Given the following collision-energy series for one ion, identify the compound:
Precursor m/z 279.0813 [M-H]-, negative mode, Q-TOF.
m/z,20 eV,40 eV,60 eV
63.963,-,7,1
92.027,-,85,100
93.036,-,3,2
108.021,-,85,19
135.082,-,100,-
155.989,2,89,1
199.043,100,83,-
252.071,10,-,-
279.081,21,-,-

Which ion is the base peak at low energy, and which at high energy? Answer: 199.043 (C9H11O3S-) and 92.027 (C6H4O-), respectively.
Fragments: 252.071 C12H14NO3S-; 199.043 C9H11O3S-; 135.082 C9H11O-; 92.027 C6H4O-
Formula: C13H16N2O3S
Smiles: CC(C)Oc1ccc(S(=O)(=O)NC2(C#N)CC2)cc1
